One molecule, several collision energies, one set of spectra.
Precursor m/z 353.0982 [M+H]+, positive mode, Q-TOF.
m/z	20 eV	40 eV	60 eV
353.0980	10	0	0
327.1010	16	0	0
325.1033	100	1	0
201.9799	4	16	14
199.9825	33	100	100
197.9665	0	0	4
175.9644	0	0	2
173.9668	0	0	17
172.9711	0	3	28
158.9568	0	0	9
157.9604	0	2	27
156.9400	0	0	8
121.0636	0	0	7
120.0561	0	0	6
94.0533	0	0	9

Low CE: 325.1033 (C14H22BrN4+) most intense. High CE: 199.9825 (C6H7BrN3+) most intense.
1. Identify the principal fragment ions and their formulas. 325.1033 C14H22BrN4+; 199.9825 C6H7BrN3+; 173.9668 C4H5BrN3+
2. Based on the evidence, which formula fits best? C15H21BrN4O
3. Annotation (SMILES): O=C1NCCN(c2ncc(Br)cn2)C1CC1CCCCC1
4. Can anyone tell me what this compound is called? 4-(5-bromopyrimidin-2-yl)-3-(cyclohexylmethyl)piperazin-2-one
